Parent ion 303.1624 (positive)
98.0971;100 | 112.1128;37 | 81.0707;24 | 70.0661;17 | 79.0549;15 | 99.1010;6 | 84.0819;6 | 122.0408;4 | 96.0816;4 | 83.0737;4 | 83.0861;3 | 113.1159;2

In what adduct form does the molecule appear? [M+H]+. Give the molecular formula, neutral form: C16H19FN4O. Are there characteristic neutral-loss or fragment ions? 84.0819 = tetrahydropyridinium (piperidine type). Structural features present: amide; benzene ring; piperidine; aryl fluoride. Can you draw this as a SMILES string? CC1CCCCN1C(=O)Cn1cc(-c2ccccc2F)nn1. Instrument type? Bruker timsTOF Pro 2. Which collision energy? 60 eV. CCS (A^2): 175.1.
